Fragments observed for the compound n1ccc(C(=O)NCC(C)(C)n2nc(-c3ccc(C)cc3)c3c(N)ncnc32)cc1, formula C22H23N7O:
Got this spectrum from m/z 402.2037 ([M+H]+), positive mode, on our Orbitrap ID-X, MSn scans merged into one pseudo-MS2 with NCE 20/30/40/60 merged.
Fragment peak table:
mass_to_charge = [78.0338,91.0543,106.0288,149.1074,154.0652,155.0604,157.0761,177.1025,182.0715,184.0872,199.0980,209.0824,226.1090,402.2042];
relInt = [3,5,12,3,3,5,2,13,3,2,5,9,100,13];
